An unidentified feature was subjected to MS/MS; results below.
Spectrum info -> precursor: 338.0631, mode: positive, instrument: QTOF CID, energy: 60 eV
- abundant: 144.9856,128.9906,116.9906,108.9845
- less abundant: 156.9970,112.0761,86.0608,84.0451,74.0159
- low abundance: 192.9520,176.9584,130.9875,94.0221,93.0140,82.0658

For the [M+H]+ case the neutral comes to 338.0631 - 1.0073 = 337.0558 Da.
Formula: C13H17ClFNO4S, +2.2 ppm, RDBE 5 (one of 96 candidates at 10 ppm).
What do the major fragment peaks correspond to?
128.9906 C6H3ClF+, loss of C7H15NO4S
112.0761 C6H10NO+, loss of C7H8ClFO3S
108.9845 C6H2Cl+, loss of C7H16FNO4S
93.0140 C6H2F+, loss of C7H16ClNO4S
86.0608 C4H8NO+, loss of C9H10ClFO3S
84.0451 C4H6NO+, loss of C9H12ClFO3S
Pieces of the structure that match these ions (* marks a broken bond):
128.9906 *c1c(F)cccc1Cl
112.0761 *CCC1COCCN1*
108.9845 *c1cccc(Cl)c1*
93.0140 *c1cccc(F)c1*
Spectrum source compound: COCCC1COCCN1S(=O)(=O)c1c(F)cccc1Cl, C13H17ClFNO4S.
